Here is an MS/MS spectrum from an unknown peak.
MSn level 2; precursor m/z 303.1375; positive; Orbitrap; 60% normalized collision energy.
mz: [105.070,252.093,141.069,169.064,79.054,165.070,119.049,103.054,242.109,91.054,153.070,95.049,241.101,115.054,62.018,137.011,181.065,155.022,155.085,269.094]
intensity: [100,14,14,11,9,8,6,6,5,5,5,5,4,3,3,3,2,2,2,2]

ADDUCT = [M+H]+
NEUTRAL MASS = 302.1307
FRAGMENTS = 252.093 C20H12+; 141.069 C11H9+; 105.070 C8H9+
FORMULA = C21H18O2
RDBE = 13
GROUPS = ketone, benzene ring
SMILES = Cc1ccc(C(=O)COc2ccccc2-c2ccccc2)cc1
